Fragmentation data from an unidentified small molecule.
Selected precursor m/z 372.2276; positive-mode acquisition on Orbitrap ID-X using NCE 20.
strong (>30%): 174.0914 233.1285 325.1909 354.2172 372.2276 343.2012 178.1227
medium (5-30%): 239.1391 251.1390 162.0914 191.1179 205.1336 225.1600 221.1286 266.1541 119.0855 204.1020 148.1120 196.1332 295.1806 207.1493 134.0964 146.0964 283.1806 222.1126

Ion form [M+H]+; neutral M computed as 372.2276 - 1.0073 = 371.2203.
Mass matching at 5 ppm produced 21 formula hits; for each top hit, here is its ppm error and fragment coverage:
C16H30ClN7O +0.8 ppm, 72%
C15H30N7O2P +1.2 ppm, 92%
C21H29N3O3 -1.5 ppm, 100%
With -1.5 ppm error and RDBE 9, C21H29N3O3 fits the fragments better than the alternatives.
Given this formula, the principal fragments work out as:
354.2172 C21H28N3O2+, loss of water (H2O)
343.2012 C20H27N2O3+, loss of CH3N
325.1909 C20H25N2O2+, loss of CH5NO
233.1285 C13H17N2O2+, loss of C8H13NO
174.0914 C11H12NO+, loss of C10H18N2O2
With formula C21H29N3O3, the structure that explains the spectrum is CC(=O)NCC12CC(C(=O)NCCc3ccccc3)(C1)C1(CCNCC1)O2.
Note: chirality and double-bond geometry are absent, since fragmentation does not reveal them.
